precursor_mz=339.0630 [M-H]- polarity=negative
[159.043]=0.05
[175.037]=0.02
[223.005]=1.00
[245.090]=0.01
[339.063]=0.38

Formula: C12H15F3N2O4S
Fragments: 223.005 C8H6F3O2S-, 159.043 C8H6F3-
Smiles: CNC(=O)C(CO)NS(=O)(=O)c1ccc(C(F)(F)F)cc1C
Name: 3-hydroxy-N-methyl-2-[2-methyl-4-(trifluoromethyl)benzenesulfonamido]propanamide
Instrument: Bruker timsTOF Pro 2
Collision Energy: 20 eV
Ccs: 179.5
